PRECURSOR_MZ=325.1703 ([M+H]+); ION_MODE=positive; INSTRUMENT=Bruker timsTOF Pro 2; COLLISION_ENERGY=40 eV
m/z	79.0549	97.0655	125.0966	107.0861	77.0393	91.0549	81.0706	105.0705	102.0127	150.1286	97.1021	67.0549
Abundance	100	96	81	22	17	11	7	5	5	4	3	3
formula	C15H24N4O2S
fragments	125.0966 C8H13O+; 107.0861 C8H11+; 97.0655 C6H9O+; 79.0549 C6H7+; 77.0393 C6H5+
rdbe	6
smiles	CCOC1CC(N(C)CC(=O)Nc2nncs2)C12CCCC2
